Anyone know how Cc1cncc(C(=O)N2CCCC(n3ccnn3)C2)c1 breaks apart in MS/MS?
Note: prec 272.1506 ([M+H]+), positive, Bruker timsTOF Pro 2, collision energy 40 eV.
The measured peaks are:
LOW at m/z 65.039 [C5H5+],107.073.
MID at m/z 149.071 [C8H9N2O+],203.118 [C12H15N2O+].
HIGH at m/z 92.050 [C6H6N+],120.045 [C7H6NO+].
CCS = 162.2
